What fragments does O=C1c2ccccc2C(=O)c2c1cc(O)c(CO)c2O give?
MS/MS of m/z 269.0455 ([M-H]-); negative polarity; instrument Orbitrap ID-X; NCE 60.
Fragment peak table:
- 5-30%: 167.0498; 179.0498; 197.0601; 211.0394; 239.0344
- 30-100%: 195.0444; 223.0393; 251.0339
